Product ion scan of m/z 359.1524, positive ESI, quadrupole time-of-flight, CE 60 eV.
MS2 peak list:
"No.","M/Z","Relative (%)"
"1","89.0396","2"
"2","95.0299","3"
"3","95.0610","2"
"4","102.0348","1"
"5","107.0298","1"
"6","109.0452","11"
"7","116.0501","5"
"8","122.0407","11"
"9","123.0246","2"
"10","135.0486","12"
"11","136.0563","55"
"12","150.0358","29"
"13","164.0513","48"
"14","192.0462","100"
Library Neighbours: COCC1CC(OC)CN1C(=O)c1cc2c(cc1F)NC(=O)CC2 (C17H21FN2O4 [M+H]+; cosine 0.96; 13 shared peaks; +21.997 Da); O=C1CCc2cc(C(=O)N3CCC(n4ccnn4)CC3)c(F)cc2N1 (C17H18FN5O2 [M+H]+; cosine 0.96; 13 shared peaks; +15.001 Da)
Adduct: [M+H]+
Candidate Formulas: C9H21F2N8O3P (+2.5 ppm), C18H19FN4O3 (+2.8 ppm), C15H29ClFO4P (-6.9 ppm); 76 CHNOPSFCl formulas within 10 ppm
Formula: C18H19FN4O3
Precursor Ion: C18H20FN4O3+
Smiles: Cn1cc(C2OCCC2NC(=O)c2cc3c(cc2F)NC(=O)CC3)cn1
